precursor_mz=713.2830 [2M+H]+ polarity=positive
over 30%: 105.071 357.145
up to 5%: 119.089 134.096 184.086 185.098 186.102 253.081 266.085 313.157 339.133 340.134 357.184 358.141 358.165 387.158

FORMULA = C19H20N2O5
SMILES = Cc1ccc(CN2CC(C(=O)NCc3ccc(C(=O)O)o3)CC2=O)cc1
INSTRUMENT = Bruker timsTOF Pro 2
COLLISION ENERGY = 40 eV
CCS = 250.4
